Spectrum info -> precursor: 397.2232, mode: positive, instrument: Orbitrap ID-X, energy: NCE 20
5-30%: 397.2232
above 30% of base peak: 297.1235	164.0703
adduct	[M+H]+
formula	C22H28N4O3
precursor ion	C22H29N4O3+
fragments	297.1235 C17H17N2O3+; 164.0703 C9H10NO2+
smiles	Cc1ccc(NC(=O)NCC(c2ccc3c(c2)OCO3)N2CCN(C)CC2)cc1
